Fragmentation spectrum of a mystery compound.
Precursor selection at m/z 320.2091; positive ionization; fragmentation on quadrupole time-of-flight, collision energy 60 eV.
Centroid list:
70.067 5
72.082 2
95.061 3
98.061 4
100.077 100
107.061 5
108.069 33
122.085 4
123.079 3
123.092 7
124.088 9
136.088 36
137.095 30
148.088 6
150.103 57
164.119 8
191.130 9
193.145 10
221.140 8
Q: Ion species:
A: [M+H]+
Q: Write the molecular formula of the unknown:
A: C16H25N5O2
Q: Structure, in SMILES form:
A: Cc1cc(N2CCN(C(=O)CN3CCOCC3)CC2)nc(C)n1
